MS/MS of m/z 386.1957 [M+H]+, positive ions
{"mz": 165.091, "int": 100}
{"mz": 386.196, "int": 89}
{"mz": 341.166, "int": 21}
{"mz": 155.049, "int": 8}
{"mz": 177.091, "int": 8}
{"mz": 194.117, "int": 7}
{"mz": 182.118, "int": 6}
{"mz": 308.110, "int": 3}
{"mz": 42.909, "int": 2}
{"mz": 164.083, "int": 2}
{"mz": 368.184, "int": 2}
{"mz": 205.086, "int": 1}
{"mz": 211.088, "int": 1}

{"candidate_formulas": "C17H28ClN5O3 (+0.9 ppm), C22H27NO5 (-1.3 ppm), C15H30ClF2N5S (+1.5 ppm), C13H29FN5O5P (-1.6 ppm), C14H29ClFN5O4 (-2.0 ppm); 30 CHNOPSFCl formulas within 5 ppm", "formula": "C22H27NO5", "fragments": "194.117 C11H16NO2+, 182.118 C10H16NO2+, 177.091 C11H13O2+, 165.091 C10H13O2+", "groups": "amide; methoxy; benzene ring", "smiles": "COc1ccc(CCNC(=O)COc2cccc3c2OC(C)(C)C3)cc1OC", "instrument": "Orbitrap ID-X", "collision_energy": "20% (normalized)"}
